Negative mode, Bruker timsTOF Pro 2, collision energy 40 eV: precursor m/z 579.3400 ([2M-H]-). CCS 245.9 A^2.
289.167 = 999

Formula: C15H22N4O2. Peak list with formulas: 289.167 C15H21N4O2-.
